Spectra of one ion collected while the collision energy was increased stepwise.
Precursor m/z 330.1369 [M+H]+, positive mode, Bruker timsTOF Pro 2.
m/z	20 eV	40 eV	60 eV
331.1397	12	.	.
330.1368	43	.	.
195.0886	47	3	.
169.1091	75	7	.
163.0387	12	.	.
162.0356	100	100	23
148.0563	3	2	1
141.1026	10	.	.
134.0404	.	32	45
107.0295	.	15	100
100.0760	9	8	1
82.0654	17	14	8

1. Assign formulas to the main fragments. 195.0886 C8H11N4O2+, 162.0356 C9H5FNO+, 134.0404 C8H5FN+, 82.0654 C5H8N+
2. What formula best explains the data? C16H16FN5O2
3. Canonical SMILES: O=C(c1cc2c(F)cccc2[nH]1)N1CCC(O)(Cn2ccnn2)C1
4. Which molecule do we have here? 1-(4-fluoro-1H-indole-2-carbonyl)-3-[(1H-1,2,3-triazol-1-yl)methyl]pyrrolidin-3-ol
